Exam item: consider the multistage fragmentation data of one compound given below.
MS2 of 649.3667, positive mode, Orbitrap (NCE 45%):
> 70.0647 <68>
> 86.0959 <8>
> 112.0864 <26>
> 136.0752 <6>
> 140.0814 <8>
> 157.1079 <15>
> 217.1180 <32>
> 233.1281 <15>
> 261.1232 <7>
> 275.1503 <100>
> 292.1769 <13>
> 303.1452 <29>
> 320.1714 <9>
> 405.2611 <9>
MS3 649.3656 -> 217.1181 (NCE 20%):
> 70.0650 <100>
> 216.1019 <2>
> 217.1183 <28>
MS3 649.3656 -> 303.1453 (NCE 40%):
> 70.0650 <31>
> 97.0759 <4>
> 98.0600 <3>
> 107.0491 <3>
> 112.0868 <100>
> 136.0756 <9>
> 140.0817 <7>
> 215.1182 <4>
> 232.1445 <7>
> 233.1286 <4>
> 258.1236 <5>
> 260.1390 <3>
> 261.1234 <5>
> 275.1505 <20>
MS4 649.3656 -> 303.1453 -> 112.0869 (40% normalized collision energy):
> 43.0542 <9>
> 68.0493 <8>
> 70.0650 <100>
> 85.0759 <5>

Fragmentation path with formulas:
C30H49N8O8+ -(C21H32N6O4)-> C9H17N2O4+
C30H49N8O8+ -(C15H30N4O5)-> C15H19N4O3+ -(C10H9NO3)-> C5H10N3+
What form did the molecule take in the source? [M+H]+. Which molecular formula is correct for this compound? C30H48N8O8. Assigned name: proctolin. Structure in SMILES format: CC(C)CC(NC(=O)C(Cc1ccc(O)cc1)NC(=O)C(N)CCCN=C(N)N)C(=O)N1CCCC1C(=O)NC(C(=O)O)C(C)O.
